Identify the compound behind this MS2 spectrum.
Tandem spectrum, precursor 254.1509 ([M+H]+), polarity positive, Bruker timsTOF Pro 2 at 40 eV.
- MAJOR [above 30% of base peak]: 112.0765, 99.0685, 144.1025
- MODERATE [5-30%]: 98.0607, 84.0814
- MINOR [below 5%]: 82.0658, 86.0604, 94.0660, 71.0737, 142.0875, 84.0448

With [M+H]+ as the ion type, we get M = 254.1509 - 1.0073 = 253.1436.
Entry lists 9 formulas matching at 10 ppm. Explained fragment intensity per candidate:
C9H20FN3O4 -0.6 ppm, 43%
C10H24NO4P -2.7 ppm, 41%
C12H19N3O3 +3.9 ppm, 100%
C7H20ClN7O +7.3 ppm, 41%
C9H23N3O3S -9.4 ppm, 41%
Scoring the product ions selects C12H19N3O3 (mass error +3.9 ppm, RDBE 5).
Candidate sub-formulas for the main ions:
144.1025 C7H14NO2+, loss of C5H6N2O
112.0765 C6H10NO+, loss of C6H10N2O2
99.0685 C5H9NO+, loss of C7H11N2O2
98.0607 C5H8NO+, loss of C7H12N2O2
86.0604 C4H8NO+, loss of C8H12N2O2
84.0814 C5H10N+, loss of C7H10N2O3
82.0658 C5H8N+, loss of C7H12N2O3
Cleaved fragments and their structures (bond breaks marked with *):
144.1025 *CN1CCOC(COC)C1
112.0765 *CC1CN(C*)CCO1
86.0604 *C1CN(*)CCO1
The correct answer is 4-[(5-cyclopropyl-1,2,4-oxadiazol-3-yl)methyl]-2-(methoxymethyl)morpholine, C12H19N3O3, SMILES COCC1CN(Cc2noc(C3CC3)n2)CCO1.
